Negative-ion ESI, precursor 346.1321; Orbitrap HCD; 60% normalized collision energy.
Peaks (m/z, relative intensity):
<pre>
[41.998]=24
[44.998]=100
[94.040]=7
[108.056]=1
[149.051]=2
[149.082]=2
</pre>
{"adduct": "[M+HCOO]-", "formula": "C15H16FN5O", "smiles": "O=C(NCc1ccc(F)cc1)NC1CN(c2cnccn2)C1"}
